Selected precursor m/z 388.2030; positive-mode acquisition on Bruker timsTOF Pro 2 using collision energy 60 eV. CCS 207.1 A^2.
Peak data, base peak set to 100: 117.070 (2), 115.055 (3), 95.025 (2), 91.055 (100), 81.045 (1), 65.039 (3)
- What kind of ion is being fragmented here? [M+H]+
- If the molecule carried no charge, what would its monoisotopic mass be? 387.1947
- Give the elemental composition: C24H25N3O2
- Can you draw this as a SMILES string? O=C(NC1CC1c1ccccc1)C1CCOC1c1cnn(Cc2ccccc2)c1
